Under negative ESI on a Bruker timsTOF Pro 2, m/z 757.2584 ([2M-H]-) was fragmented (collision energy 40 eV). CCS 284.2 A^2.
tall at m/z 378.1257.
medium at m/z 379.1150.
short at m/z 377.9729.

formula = C21H18FN3O3
